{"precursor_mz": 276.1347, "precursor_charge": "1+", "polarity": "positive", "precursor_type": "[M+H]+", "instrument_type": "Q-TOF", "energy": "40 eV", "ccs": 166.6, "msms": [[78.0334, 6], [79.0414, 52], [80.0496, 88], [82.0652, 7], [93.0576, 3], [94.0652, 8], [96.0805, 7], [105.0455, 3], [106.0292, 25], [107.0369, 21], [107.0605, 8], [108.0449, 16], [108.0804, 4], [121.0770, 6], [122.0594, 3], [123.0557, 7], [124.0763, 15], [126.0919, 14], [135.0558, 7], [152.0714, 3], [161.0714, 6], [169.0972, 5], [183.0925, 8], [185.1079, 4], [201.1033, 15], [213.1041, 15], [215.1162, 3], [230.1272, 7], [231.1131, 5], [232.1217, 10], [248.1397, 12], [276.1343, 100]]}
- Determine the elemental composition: C14H17N3O3
- Structure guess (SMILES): NC(=O)C12CCOCC1CN(C(=O)c1ccncc1)C2
